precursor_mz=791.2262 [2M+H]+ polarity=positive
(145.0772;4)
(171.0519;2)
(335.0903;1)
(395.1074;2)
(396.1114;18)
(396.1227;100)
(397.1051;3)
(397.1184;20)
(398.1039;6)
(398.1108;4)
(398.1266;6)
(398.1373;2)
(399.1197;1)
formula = C21H18FN3O2S
precursor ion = C42H37F2N6O4S2+
smiles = O=C(Nc1ccc2ccccc2n1)C1CSC(Cc2ccccc2F)C(=O)N1
instrument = Bruker timsTOF Pro 2
collision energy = 40 eV
ccs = 261.4
